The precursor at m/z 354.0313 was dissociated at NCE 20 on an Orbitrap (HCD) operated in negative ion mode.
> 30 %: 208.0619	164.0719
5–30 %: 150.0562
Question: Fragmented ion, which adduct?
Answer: [M-H]-
Question: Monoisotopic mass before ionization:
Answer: 355.0378
Question: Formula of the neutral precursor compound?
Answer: C16H15Cl2NO4
Question: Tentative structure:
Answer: CC1=C(C(=O)O)C(c2cccc(Cl)c2Cl)C(C(=O)OC)=C(C)N1
